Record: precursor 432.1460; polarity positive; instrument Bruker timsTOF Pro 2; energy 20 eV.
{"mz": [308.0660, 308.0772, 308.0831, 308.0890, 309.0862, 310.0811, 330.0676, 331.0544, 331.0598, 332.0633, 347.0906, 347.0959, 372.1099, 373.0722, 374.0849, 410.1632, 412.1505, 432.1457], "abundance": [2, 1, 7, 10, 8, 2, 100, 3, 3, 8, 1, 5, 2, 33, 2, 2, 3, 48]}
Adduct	[M+Na]+
Formula	C21H23N5O2S
Smiles	Cc1cccc(-c2nnc(SCC(=O)NC(=O)NC(C)C)n2-c2ccccc2)c1
